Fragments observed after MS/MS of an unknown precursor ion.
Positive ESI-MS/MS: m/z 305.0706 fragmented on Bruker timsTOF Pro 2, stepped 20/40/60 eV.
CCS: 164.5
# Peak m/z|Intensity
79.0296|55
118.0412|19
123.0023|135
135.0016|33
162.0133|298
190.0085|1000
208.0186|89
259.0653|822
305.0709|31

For [M+H]+ the neutral molecule weighs 305.0706 - 1.0073 = 304.0633.
Mass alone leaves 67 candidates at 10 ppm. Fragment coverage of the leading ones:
C13H12N4O3S +1.0 ppm, 100%
C10H13FN4O4S -2.7 ppm, 100%
C9H16F3N2O2PS +3.6 ppm, 99%
Tie-break: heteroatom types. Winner C13H12N4O3S (+1.0 ppm, RDBE 10); runner-up C10H13FN4O4S needs more element kinds.
Which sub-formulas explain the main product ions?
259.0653 C12H11N4OS+, loss of formic acid (or H2O + CO) (CH2O2)
190.0085 C8H4N3OS+, loss of C5H9NO2
162.0133 C7H4N3S+, loss of C6H9NO3
135.0016 C6H3N2S+, loss of C7H10N2O3
123.0023 C5H3N2S+, loss of C8H10N2O3
79.0296 C4H3N2+, loss of C9H10N2O3S
Answer: 1-[2-(pyrimidin-2-yl)-1,3-thiazole-4-carbonyl]pyrrolidine-2-carboxylic acid; C13H12N4O3S; O=C(O)C1CCCN1C(=O)c1csc(-c2ncccn2)n1
